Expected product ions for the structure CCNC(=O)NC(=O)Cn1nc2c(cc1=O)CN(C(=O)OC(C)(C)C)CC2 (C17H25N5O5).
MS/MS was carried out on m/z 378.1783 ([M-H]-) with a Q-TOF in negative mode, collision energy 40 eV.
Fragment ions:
107.0380 10
135.0195 3 C6H3N2O2-
135.0557 5 C7H7N2O-
144.0563 4 C8H6N3-
148.0516 100 C7H6N3O-
206.0804 20
236.1166 12 C10H14N5O2-
